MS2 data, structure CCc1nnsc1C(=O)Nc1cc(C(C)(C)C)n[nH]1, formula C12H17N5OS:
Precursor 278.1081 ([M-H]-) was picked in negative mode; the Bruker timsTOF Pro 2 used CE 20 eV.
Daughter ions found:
strong (>30%): 164.0829 [C8H10N3O-]
medium (5-30%): 278.1082 [C12H16N5OS-] 250.1021 190.1352 85.0117
weak (<5%): 216.1143
CCS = 169.9
